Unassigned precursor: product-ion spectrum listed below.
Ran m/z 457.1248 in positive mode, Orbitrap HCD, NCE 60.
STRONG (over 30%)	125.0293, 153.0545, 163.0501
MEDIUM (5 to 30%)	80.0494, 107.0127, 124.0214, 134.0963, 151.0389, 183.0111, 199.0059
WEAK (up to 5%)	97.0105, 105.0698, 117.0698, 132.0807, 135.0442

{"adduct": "[M+H]+", "precursor_ion": "C23H25N2O4S2+", "fragments": "199.0059 C8H7O4S+, 183.0111 C8H7O3S+, 134.0963 C9H12N+, 125.0293 C6H7NS+, 107.0127 C6H3O2+", "formula": "C23H24N2O4S2", "smiles": "O=S(=O)(NCC(c1ccsc1)N1CCc2ccccc2C1)c1ccc2c(c1)OCCO2"}
